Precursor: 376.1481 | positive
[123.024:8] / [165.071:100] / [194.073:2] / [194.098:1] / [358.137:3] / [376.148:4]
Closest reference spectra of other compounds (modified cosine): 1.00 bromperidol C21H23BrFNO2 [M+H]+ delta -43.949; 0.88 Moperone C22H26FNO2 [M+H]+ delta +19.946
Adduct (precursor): [M+H]+
What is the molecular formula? C21H23ClFNO2
Ring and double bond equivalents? 10
Molecular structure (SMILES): O=C(CCCN1CCC(O)(c2ccc(Cl)cc2)CC1)c1ccc(F)cc1
Identify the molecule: haloperidol
Instrument: Orbitrap ID-X
Energy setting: 30% (normalized)
